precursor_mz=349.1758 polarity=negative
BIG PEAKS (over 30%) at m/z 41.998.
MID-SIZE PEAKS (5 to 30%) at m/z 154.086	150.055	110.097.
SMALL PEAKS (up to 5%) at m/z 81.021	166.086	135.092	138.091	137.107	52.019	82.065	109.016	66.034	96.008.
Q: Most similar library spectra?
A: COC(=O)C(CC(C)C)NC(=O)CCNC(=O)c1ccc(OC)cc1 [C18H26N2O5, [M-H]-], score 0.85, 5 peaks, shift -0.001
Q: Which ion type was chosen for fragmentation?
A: [M-H]-
Q: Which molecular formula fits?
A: C18H26N2O5
Q: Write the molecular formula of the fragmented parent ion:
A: C18H25N2O5-
Q: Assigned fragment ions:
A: 166.086 C9H12NO2-, 154.086 C8H12NO2-, 150.055 C8H8NO2-, 138.091 C8H12NO-, 135.092 C8H11N2-, 110.097 C7H12N-, 81.021 C4H3NO-, 41.998 CNO-
Q: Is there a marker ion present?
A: 41.998 = cyanate
Q: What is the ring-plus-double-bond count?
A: 7
Q: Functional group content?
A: ester; amide; methoxy; benzene ring
Q: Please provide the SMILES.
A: COC(=O)C(CC(C)C)NC(=O)CCNC(=O)c1cccc(OC)c1
Q: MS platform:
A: Orbitrap ID-X
Q: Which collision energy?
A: 60% (normalized)
